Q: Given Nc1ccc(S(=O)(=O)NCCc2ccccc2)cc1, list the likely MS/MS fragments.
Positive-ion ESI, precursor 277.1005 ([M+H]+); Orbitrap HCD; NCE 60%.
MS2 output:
- 65.0383 = 0.48
- 68.0492 = 0.03
- 80.0492 = 0.09
- 92.0491 = 1.00 <C6H6N+>
- 103.0539 = 0.03 <C8H7+>
- 105.0695 = 0.14 <C8H9+>
- 108.0441 = 0.82
- 110.0598 = 0.37
- 120.0803 = 0.03 <C8H10N+>
